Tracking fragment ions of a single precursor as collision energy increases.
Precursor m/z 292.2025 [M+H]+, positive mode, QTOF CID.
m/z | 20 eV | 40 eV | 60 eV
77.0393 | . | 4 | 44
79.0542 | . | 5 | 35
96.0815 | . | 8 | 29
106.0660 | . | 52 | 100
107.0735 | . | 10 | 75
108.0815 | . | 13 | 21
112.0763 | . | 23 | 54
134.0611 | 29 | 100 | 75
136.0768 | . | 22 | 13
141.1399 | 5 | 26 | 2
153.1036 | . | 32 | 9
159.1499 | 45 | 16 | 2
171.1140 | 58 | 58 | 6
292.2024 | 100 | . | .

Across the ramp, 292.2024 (C16H26N3O2+) is the base peak at the low end and 106.0660 (C7H8N+) at the high end.
Fragments	171.1140 C8H15N2O2+; 159.1499 C8H19N2O+; 153.1036 C8H13N2O+; 141.1399 C8H17N2+; 136.0768 C8H10NO+; 134.0611 C8H8NO+; 112.0763 C6H10NO+; 108.0815 C7H10N+
Formula	C16H25N3O2
Smiles	CCC(O)CN1CCN(C(=O)Cc2ccc(C)nc2)CC1
Name	1-[4-(2-hydroxybutyl)piperazin-1-yl]-2-(6-methylpyridin-3-yl)ethan-1-one
